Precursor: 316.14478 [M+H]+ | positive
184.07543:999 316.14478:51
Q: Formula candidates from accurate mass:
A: C20H17N3O (+1.1 ppm), C13H27Cl2NO3 (+2.2 ppm), C10H15F2N9O (+2.4 ppm); 20 CHNOPSFCl formulas within 5 ppm
Q: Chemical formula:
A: C20H17N3O
Q: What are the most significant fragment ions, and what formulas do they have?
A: 184.07543 C12H10NO+
Q: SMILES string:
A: O=C(CCc1ccc2ccccc2n1)Nc1cccc2cc[nH]c12
Q: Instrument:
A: Orbitrap ID-X
Q: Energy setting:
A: NCE 20
